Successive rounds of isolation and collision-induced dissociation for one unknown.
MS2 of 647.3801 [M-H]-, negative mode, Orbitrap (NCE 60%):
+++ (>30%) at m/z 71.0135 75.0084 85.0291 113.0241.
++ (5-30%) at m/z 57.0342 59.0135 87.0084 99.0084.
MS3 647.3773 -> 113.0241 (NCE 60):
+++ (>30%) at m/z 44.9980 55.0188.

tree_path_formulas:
C36H55O10- -(C31H50O7)-> C5H5O3-
Formula	C36H56O10
Np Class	Terpenoids; Triterpenoids; Oleanane triterpenoids
Name	Olean-12-en-28-oic acid, 3-(beta-D-glucopyranuronosyloxy)-23-hydroxy-, (3beta,5xi,9xi,18xi)-
Smiles	CC1(C)CCC2(C(=O)O)CCC3(C)C(=CCC4C5(C)CCC(OC6OC(C(=O)O)C(O)C(O)C6O)C(C)(CO)C5CCC43C)C2C1
Main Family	Araliaceae
